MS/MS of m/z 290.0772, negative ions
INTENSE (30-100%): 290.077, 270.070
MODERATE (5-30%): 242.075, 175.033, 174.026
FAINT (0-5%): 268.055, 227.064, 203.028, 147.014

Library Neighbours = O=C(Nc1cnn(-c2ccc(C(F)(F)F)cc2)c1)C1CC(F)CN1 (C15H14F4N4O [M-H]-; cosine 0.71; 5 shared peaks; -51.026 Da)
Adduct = [M-H]-
Candidate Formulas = C9H17F3NO4P (-0.9 ppm), C14H14FN3OS (+1.1 ppm), C14H11F2N3O2 (+8.7 ppm); 40 CHNOPSFCl formulas within 10 ppm
Formula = C14H14FN3OS
Neutral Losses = FH (hydrogen fluoride) to 270.070
Smiles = c1cccc(-c2ncc(NC(=O)C3CC(F)CN3)s2)c1
Name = (2R,4S)-4-fluoro-N-(2-phenyl-1,3-thiazol-5-yl)pyrrolidine-2-carboxamide
Instrument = Bruker timsTOF Pro 2
Collision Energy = 20/40/60 eV combined
Ccs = 178.3
